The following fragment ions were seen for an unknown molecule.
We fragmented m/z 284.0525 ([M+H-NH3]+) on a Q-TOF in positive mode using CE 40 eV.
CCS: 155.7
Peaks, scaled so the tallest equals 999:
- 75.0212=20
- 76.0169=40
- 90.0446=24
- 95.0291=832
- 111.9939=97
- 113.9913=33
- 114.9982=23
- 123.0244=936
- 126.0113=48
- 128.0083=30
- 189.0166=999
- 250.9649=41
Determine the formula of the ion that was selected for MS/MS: C13H9F3NO3+. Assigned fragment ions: 189.0166 C8H4F3O2+; 123.0244 C7H4FO+; 76.0169 C5H2N+. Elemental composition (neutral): C13H11F3N2O3. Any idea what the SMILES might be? FC(F)(F)Oc1ccccc1C(=O)NC(CC#C)C(N)=O.
